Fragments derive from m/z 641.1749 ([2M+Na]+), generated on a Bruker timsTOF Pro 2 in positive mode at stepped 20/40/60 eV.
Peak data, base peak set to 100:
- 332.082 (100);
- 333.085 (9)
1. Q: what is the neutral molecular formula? C14H13F2N3O3
